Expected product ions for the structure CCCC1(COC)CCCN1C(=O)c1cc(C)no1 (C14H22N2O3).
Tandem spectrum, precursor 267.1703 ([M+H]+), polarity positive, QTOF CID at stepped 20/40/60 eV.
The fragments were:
- 30-100%: 109.1016 [C8H13+]; 110.0239 [C5H4NO2+]; 139.0505 [C6H7N2O2+]; 235.1444 [C13H19N2O2+]
- 5-30%: 67.0547 [C5H7+]; 79.0547 [C6H7+]; 81.0704 [C6H9+]; 82.0292 [C4H4NO+]; 127.0506 [C5H7N2O2+]; 165.0662 [C8H9N2O2+]
- 0-5%: 126.1278 [C8H16N+]; 153.0663 [C7H9N2O2+]; 179.0816 [C9H11N2O2+]; 267.1707 [C14H23N2O3+]
CCS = 161.5
